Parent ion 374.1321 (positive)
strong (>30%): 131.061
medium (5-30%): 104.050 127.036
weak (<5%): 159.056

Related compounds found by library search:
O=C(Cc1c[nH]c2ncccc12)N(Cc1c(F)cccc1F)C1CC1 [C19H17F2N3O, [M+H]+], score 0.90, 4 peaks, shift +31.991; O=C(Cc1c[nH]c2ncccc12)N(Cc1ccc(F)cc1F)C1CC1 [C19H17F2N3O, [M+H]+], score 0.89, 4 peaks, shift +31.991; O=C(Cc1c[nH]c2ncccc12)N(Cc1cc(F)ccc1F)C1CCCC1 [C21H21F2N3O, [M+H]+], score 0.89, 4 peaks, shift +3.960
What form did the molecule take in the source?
[M+H]+
What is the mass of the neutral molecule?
373.1238
Neutral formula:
C19H17F2N3O3
2D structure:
O=C(O)CCN(Cc1cccc(F)c1F)C(=O)Cc1c[nH]c2ncccc12
Instrument:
Bruker timsTOF Pro 2
Energy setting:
60 eV
CCS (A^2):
187.3
